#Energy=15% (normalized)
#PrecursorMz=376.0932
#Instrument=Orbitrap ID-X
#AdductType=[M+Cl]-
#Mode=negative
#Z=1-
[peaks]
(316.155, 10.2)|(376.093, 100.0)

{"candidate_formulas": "C17H18F3NO3 (-0.2 ppm), C13H24ClNO7 (-1.0 ppm), C10H18F3N7OS (-2.2 ppm), C12H16FN7O4 (-2.9 ppm); 33 CHNOPSFCl formulas within 5 ppm", "formula": "C17H18F3NO3", "precursor_ion": "C17H18ClF3NO3-"}
